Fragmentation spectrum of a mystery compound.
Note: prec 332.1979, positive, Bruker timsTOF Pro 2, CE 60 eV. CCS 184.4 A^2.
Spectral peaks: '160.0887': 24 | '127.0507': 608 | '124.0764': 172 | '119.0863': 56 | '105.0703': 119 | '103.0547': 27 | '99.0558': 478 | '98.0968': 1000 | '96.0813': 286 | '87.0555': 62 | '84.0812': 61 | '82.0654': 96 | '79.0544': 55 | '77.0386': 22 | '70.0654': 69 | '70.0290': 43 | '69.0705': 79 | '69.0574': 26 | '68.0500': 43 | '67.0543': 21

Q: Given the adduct [M+H]+, what is the neutral mass? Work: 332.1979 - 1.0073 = 331.1906 Da.
Against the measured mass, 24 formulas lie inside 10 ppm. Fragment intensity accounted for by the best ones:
C15H26FN3O4 -0.3 ppm, 99%
C18H25N3O3 +3.1 ppm, 100%
C12H26N7O2P +6.2 ppm, 100%
C11H22FN9O2 +7.8 ppm, 100%
Tie-break: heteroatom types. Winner C18H25N3O3 (+3.1 ppm, RDBE 8); runner-up C12H26N7O2P needs more element kinds.
Main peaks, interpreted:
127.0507 C5H7N2O2+, loss of C13H19NO
124.0764 C7H10NO+, loss of C11H16N2O2
105.0703 C8H9+, loss of C10H17N3O3
99.0558 C4H7N2O+, loss of C14H19NO2
98.0968 C6H12N+, loss of C12H14N2O3
96.0813 C6H10N+, loss of C12H16N2O3
82.0654 C5H8N+, loss of C13H18N2O3
70.0654 C4H8N+, loss of C14H18N2O3
69.0705 C5H9+, loss of C13H17N3O3
Pretty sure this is Cc1cccc(C)c1OC1CCN(CC(=O)N2CCNC2=O)CC1 - formula checks out as C18H25N3O3.
